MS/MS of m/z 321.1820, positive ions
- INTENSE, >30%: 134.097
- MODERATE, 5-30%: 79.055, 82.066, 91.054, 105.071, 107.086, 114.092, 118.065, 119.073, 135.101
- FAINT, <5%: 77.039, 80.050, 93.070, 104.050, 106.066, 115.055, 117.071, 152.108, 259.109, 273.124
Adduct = [M+H]+
Candidate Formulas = C14H25FN2O5 (-0.1 ppm), C10H24N8O2S (+1.3 ppm), C17H24N2O4 (+3.5 ppm); 29 CHNOPSFCl formulas within 10 ppm
Formula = C17H24N2O4
Precursor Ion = C17H25N2O4+
Fragments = 134.097 C9H12N+; 119.073 C8H9N+; 118.065 C8H8N+; 114.092 C6H12NO+; 82.066 C5H8N+
Rdbe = 7
Smiles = c1cc(C(C)(C)C)cnc1C(=O)N1CCCC1(COC)C(=O)O
Instrument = Bruker timsTOF Pro 2
Collision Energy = 60 eV
Ccs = 173.3
